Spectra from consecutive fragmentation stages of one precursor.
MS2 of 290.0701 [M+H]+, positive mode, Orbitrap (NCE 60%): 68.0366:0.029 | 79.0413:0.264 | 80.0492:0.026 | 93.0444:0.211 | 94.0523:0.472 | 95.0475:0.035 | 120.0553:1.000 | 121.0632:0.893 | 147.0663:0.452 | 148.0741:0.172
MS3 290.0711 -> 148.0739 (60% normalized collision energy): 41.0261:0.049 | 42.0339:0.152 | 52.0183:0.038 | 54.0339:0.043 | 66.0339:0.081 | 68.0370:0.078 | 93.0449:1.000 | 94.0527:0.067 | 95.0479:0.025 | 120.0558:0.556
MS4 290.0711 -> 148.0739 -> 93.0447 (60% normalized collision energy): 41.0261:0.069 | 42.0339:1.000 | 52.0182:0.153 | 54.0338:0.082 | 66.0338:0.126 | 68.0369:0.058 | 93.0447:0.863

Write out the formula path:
C12H12N5O2S+ -(C5H4NO2S)-> C7H8N4+
1. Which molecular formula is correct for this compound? C12H11N5O2S
2. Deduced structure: Cc1cnn2cc(NS(=O)(=O)c3cccnc3)cnc12
